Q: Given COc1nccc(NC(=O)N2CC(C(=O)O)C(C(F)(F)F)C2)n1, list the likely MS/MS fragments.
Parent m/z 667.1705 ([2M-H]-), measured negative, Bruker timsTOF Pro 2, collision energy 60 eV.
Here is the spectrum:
DOMINANT:
182.044
INTERMEDIATE:
162.037,142.031,114.035
MINOR:
118.047
Collision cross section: 233.9
